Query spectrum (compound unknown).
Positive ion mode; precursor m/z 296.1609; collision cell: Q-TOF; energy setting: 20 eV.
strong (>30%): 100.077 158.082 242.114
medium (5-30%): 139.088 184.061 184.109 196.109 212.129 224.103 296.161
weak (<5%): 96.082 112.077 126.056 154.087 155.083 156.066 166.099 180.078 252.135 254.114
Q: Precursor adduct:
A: [M+H]+
Q: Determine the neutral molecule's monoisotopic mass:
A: 295.1532
Q: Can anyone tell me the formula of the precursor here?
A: C14H22N3O4+
Q: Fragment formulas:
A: 242.114 C10H16N3O4+; 158.082 C7H12NO3+; 100.077 C5H10NO+
Q: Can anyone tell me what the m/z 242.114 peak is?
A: C10H16N3O4+
Q: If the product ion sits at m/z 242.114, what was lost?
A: C4H6
Q: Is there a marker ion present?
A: 100.077 = methylene-morpholinium
Q: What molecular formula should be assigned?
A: C14H21N3O4
Q: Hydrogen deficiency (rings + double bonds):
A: 6
Q: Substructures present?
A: amide, morpholine
Q: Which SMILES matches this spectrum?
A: O=C(COCC1CC1)N1CCOC(C)C1c1nc(C)no1
Q: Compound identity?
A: 2-(cyclopropylmethoxy)-1-[(2R,3S)-2-methyl-3-(3-methyl-1,2,4-oxadiazol-5-yl)morpholin-4-yl]ethan-1-one
